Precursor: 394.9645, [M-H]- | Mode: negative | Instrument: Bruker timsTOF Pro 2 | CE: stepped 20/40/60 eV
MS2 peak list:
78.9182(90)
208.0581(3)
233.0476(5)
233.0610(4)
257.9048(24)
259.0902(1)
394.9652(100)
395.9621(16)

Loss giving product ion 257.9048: C6H7N3O. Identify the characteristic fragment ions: 78.9182 = bromide. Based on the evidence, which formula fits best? C14H13BrN4OS2. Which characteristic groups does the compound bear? amide, thiophene, imidazole, thiazole, aryl bromide. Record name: 2-[2-(4-bromothiophen-2-yl)-1,3-thiazol-4-yl]-N-[2-(1H-imidazol-1-yl)ethyl]acetamide. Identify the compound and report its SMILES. O=C(Cc1csc(-c2cc(Br)cs2)n1)NCCn1ccnc1.
